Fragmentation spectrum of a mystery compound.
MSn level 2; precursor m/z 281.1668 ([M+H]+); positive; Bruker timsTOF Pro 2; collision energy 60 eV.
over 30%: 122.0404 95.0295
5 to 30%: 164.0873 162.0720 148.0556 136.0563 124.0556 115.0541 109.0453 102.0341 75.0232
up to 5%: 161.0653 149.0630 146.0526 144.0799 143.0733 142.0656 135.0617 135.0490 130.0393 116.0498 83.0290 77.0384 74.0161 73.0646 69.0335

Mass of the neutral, [M+H]+ basis: 281.1668 - 1.0073 = 280.1595 Da
A 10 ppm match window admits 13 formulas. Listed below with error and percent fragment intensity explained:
C15H21FN2O2 +2.9 ppm, 98%
C18H20N2O +7.0 ppm, 18%
C8H18F2N8O +8.4 ppm, 26%
C10H24N4O3S +9.3 ppm, 60%
With C15H21FN2O2, the peak at m/z 95.0295 becomes C6H4F+; with C10H24N4O3S it stays unassigned.
Most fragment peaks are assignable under C15H21FN2O2, so it is kept (+2.9 ppm, RDBE 6).
Formulas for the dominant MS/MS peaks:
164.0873 C10H11FN+, loss of C5H11NO2
162.0720 C10H9FN+, loss of C5H13NO2
124.0556 C7H7FN+, loss of C8H15NO2
122.0404 C7H5FN+, loss of C8H17NO2
115.0541 C9H7+, loss of C6H15FN2O2
102.0341 C7H4N+, loss of C8H18FNO2
95.0295 C6H4F+, loss of C9H18N2O2
Substructures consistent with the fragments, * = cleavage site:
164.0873 *C1CCN(c2ccccc2F)C1
162.0720 *C1CCN(c2ccccc2F)C1
95.0295 *c1ccccc1F
Confirmed: CC(C)(CO)NC(=O)C1CCN(c2ccccc2F)C1 (C15H21FN2O2).
